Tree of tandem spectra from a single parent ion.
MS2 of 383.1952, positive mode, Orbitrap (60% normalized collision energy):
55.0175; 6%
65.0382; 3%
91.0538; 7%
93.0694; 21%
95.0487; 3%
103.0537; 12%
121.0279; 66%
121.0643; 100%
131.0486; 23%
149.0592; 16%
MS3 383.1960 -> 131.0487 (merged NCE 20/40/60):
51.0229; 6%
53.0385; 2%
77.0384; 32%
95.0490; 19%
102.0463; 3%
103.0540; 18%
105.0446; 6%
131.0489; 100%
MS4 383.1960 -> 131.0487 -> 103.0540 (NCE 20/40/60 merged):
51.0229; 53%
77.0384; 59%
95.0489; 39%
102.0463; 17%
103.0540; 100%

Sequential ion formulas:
C22H27N2O4+ -(C13H20N2O3)-> C9H7O+ -(CO)-> C8H7+
ADDUCT	[M+H]+
FORMULA	C22H26N2O4
SMILES	CCOc1ccc(N2CC(CNC(=O)c3ccccc3OCC)CC2=O)cc1
